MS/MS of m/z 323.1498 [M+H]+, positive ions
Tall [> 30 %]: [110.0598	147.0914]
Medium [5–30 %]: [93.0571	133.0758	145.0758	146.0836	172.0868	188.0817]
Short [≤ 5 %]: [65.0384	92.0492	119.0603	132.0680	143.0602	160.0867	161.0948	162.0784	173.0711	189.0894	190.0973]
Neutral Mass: 322.1430
Formula: C18H18N4O2
Fragments: 188.0817 C10H10N3O+, 172.0868 C10H10N3+, 160.0867 C9H10N3+, 147.0914 C9H11N2+, 146.0836 C9H10N2+, 145.0758 C9H9N2+, 133.0758 C8H9N2+, 93.0571 C6H7N+
Smiles: COc1ccccc1C=NNC(=O)c1c(C)nc2ccc(C)cn12
Instrument: Orbitrap ID-X
Collision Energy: NCE 60
